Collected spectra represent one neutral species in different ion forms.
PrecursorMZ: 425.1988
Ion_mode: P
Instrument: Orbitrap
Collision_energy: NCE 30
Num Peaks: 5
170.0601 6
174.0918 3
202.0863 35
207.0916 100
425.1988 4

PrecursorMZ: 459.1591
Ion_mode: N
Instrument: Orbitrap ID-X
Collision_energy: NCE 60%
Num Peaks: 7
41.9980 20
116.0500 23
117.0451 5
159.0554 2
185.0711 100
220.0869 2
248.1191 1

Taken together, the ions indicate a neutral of 424.1915 from 425.1988 as [M+H]+; 424.1897 from 459.1591 as [M+Cl]-.
Elemental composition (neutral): C26H24N4O2. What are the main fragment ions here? from the [M+Cl]- precursor, 185.0711 C11H9N2O-; 116.0500 C8H6N-; 41.9980 CNO-. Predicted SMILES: COCCn1c(C(=O)NC(c2ccccc2)c2nc3ccccc3[nH]2)cc2ccccc21.
